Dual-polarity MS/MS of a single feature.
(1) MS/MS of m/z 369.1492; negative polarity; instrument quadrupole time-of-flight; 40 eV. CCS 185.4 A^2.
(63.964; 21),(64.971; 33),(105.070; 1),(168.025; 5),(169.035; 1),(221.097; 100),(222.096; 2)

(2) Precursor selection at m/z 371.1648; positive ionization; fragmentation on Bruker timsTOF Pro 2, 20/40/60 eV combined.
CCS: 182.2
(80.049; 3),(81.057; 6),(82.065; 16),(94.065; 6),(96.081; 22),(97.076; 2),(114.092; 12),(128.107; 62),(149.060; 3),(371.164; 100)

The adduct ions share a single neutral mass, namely 370.1565 from 369.1492 as [M-H]-; 370.1575 from 371.1648 as [M+H]+.
{"formula": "C17H26N2O5S", "fragments": "from the [M-H]- precursor, 168.025 C8H8O2S-; 64.971 HO2S-; 63.964 O2S-", "smiles": "COC1CC(CN(C)S(=O)(=O)c2cc(C(=O)O)c(C)cc2C)N(C)C1"}
